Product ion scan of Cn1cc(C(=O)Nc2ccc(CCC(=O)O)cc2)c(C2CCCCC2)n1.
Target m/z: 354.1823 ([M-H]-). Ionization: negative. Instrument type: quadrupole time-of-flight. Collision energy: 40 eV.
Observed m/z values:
strong (>30%): 116.0508 144.0812 163.1245 282.1614 308.1775 310.1941 354.1822
medium (5-30%): 92.0512 118.0653 120.0818 144.0449 146.0619 161.1081 173.0742 185.0717 190.0504 201.1036 280.1453
weak (<5%): 146.0582 149.1074
CCS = 192.0
